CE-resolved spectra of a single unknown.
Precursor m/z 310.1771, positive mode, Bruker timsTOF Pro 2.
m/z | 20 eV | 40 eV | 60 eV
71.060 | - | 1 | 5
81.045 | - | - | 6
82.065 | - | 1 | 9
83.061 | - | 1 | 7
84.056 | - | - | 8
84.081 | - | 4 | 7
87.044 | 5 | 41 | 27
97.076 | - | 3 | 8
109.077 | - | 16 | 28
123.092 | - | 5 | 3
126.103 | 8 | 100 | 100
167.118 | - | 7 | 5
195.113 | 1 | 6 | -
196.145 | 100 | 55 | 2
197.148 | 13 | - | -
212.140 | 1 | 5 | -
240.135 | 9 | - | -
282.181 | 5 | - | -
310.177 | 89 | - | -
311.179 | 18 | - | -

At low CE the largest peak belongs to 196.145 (C10H18N3O+); by high CE, 126.103 (C6H12N3+) is largest.
{"adduct": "[M+H]+", "fragments": "196.145 C10H18N3O+; 126.103 C6H12N3+; 109.077 C6H9N2+; 87.044 C4H7O2+", "formula": "C15H23N3O4", "smiles": "CC(C)c1nc(C2CCCN(C(=O)C3COCCO3)C2)no1"}
